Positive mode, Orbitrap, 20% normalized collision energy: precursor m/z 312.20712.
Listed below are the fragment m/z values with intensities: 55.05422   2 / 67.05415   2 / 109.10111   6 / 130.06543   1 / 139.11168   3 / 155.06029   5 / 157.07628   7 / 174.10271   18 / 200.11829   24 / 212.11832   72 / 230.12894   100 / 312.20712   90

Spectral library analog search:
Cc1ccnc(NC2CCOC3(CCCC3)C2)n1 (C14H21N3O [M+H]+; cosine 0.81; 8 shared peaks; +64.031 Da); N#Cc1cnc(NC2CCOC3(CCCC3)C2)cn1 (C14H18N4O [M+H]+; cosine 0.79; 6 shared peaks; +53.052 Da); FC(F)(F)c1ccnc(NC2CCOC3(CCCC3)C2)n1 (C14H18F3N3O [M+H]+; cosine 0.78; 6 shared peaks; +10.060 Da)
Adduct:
[M+H]+
What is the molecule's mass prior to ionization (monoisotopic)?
311.1998
Formula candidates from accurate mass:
C19H25N3O (+0.3 ppm), C11H27ClFN7 (-0.7 ppm), C9H23F2N9O (+1.5 ppm), C16H26FN3O2 (-3.4 ppm); 6 CHNOPSFCl formulas within 5 ppm
What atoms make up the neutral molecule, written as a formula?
C19H25N3O
Anyone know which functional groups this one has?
secondary amine; benzene ring; imidazole
Assigned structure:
c1ccc(-n2ccnc2)c(CNC2CCOC3(CCCC3)C2)c1
